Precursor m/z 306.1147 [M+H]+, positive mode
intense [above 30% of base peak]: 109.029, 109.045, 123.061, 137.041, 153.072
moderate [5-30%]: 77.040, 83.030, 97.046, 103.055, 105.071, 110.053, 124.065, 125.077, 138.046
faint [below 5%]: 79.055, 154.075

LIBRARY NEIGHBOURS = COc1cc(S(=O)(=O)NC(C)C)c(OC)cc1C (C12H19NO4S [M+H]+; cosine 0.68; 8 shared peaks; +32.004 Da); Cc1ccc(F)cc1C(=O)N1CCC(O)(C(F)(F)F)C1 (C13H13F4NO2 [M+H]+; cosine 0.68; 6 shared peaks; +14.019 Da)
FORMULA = C16H16FNO4
FRAGMENTS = 137.041 C8H6FO+; 123.061 C8H8F+; 109.045 C7H6F+
SMILES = COC(=O)C(NC(=O)c1ccc(C)o1)c1ccc(F)c(C)c1
INSTRUMENT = Bruker timsTOF Pro 2
COLLISION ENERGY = 60 eV
CCS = 170.0
